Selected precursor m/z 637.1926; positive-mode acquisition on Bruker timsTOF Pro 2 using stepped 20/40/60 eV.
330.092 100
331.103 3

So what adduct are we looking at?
[2M+Na]+
Neutral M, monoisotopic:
307.1020
Proposed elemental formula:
C16H15F2NO3
Precursor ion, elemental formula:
C32H30F4N2NaO6+
